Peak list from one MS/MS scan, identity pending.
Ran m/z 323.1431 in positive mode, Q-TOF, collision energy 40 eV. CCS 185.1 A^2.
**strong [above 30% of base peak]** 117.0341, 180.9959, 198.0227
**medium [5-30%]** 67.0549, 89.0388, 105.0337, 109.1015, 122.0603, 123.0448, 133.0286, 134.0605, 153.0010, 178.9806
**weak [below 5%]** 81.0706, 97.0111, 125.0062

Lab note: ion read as [M+H-H2O]+, so M = 323.1431 + 17.0033 = 340.1464 Da.
How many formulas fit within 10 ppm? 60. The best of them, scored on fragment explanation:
C9H24N8O2S2 +0.1 ppm, 77%
C16H24N2O4S +2.1 ppm, 100%
C11H25ClN6O2S +4.6 ppm, 79%
C16H24N2O4S explains the most fragment signal, so it is taken as the formula (+2.1 ppm, 6 rings plus double bonds).
Top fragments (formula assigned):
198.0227 C8H8NO3S+, loss of C8H15N
180.9959 C8H5O3S+, loss of C8H18N2
153.0010 C7H5O2S+, loss of C9H18N2O
134.0605 C8H8NO+, loss of C8H15NO2S
123.0448 C7H7O2+, loss of C9H16N2OS
117.0341 C8H5O+, loss of C8H18N2O2S
109.1015 C8H13+, loss of C8H10N2O3S
89.0388 C7H5+, loss of C9H18N2O3S
67.0549 C5H7+, loss of C11H16N2O3S
Interpreted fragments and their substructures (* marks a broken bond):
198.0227 *C(=O)c1cccc(S(N)(=O)=O)c1C
180.9959 *C(=O)c1cccc(S(*)(=O)=O)c1C
153.0010 *c1cccc(S(*)(=O)=O)c1C
134.0605 *NC(=O)c1cccc(*)c1C
The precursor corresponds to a C16H24N2O4S species with structure Cc1c(C(=O)NCC2(O)CCCCCC2)cccc1S(N)(=O)=O.
